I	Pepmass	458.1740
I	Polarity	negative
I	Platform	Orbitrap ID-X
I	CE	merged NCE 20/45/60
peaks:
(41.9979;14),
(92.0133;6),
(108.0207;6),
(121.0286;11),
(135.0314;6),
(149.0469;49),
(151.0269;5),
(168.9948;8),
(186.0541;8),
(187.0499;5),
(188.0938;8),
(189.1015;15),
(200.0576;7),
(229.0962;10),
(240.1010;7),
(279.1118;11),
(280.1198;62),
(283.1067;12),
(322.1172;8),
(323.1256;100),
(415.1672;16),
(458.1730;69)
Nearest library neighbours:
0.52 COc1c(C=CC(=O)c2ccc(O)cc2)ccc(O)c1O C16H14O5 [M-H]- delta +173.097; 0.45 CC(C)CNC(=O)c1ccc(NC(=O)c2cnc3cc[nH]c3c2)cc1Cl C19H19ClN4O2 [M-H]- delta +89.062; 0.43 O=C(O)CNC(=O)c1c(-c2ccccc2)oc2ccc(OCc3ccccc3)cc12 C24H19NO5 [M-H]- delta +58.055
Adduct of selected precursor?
[M-H]-
Determine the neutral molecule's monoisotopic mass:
459.1828
Possible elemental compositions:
C16H26FN9O4S (+0.1 ppm), C23H26FN3O6 (+1.6 ppm), C20H30ClF4NO4 (+2.9 ppm), C23H29N3O5S (-3.3 ppm); 104 CHNOPSFCl formulas within 5 ppm
What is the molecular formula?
C23H29N3O5S
Which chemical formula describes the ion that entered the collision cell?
C23H28N3O5S-
Which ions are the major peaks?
415.1672 C22H27N2O4S-, 189.1015 C11H13N2O-, 135.0314 C7H5NO2-, 121.0286 C7H5O2-, 41.9979 CNO-
Which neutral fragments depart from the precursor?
CHNO (isocyanic acid) to 415.1672
Is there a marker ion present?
41.9979 = cyanate
Molecular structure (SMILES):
C(COc1ccc(S(=O)(=O)Nc2ccc(C(=O)N3CCCC3)cc2)cc1C(N)=O)C(C)C
